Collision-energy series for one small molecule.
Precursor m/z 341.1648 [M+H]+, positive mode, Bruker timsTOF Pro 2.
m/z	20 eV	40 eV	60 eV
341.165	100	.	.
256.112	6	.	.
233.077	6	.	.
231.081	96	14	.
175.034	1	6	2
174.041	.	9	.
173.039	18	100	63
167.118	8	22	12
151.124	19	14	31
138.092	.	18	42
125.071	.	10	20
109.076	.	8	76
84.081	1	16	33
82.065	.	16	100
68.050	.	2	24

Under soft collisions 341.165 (C15H25N4O3S+) leads; under hard collisions 82.065 (C5H8N+) leads.
Predicted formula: C15H24N4O3S
SMILES: Cc1nn(C)c(C)c1S(=O)(=O)N1CCCC(N2CCCC2=O)C1
